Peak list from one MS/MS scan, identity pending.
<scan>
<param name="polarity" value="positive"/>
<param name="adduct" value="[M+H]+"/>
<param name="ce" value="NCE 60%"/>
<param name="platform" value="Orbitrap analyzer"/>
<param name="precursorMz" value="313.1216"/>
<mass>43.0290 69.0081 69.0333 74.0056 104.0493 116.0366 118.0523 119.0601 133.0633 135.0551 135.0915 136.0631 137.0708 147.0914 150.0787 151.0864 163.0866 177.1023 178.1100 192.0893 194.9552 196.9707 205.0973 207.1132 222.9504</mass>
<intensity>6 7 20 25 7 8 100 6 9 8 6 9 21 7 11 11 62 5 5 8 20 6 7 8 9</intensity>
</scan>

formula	C14H20N2O4S
smiles	COc1cc(NS(=O)(=O)C(C)C)ccc1N1CCCC1=O
